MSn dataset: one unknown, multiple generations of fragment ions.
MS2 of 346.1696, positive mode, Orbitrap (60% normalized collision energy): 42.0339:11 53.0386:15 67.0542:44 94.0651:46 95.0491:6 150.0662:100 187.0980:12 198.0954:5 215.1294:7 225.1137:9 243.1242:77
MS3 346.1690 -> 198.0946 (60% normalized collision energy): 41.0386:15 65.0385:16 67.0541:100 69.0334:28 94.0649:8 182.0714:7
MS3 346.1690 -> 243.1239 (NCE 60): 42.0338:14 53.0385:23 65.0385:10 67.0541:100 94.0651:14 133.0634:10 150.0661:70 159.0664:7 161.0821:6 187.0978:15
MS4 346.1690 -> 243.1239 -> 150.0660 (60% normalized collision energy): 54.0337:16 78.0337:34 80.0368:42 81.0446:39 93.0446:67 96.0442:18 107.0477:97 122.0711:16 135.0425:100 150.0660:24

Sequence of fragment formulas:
C17H24N5OS+ -(C7H8N4)-> C10H16NOS+
C17H24N5OS+ -(C4H9NS)-> C13H15N4O+
Precursor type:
[M+H]+
Predicted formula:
C17H23N5OS
Structure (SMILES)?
Cn1c(N2CCCC(C(=O)N3CCSCC3)C2)nc2cccnc21
